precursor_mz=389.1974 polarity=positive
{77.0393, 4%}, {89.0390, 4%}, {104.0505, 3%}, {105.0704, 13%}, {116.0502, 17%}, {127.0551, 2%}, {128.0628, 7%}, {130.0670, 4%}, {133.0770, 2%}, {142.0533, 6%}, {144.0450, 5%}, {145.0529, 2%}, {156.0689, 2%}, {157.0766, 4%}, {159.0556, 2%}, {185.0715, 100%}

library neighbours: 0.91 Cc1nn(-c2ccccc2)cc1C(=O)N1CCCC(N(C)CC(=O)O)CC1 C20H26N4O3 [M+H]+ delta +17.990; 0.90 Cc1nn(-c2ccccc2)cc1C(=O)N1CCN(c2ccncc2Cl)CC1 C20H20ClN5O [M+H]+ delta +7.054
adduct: [M+H]+
formula: C23H24N4O2
diagnostic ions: 77.0393 = phenyl
smiles: Cc1nn(-c2ccccc2)cc1C(=O)NCc1ccccc1CN1CCCC1=O
instrument: Bruker timsTOF Pro 2
collision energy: 60 eV
ccs: 200.4
